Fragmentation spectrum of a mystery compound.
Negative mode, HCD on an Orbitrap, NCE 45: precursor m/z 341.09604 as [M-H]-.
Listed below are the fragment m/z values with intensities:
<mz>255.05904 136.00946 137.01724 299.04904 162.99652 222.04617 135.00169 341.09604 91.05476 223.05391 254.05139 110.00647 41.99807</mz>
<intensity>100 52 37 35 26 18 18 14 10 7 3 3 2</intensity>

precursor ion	C18H17N2O3S-
fragments	255.05904 C14H11N2OS-, 137.01724 C6H5N2S-, 136.00946 C6H4N2S-
formula	C18H18N2O3S
groups	ester; amide; nitrile; benzene ring; thiophene
smiles	Cc1c(C(=O)OC(C)C)sc(NC(=O)Cc2ccccc2)c1C#N
